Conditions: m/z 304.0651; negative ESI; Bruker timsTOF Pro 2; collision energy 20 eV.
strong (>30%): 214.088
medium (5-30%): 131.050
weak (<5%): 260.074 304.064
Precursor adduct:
[M-H]-
Composition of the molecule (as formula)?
C15H15NO4S
Note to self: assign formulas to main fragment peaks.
214.088 C13H12NO2-; 131.050 C9H7O-
What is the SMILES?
Cc1c(C(=O)NC2(C(=O)O)CCSC2)oc2ccccc12
Molecule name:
3-(3-methyl-1-benzofuran-2-amido)thiolane-3-carboxylic acid
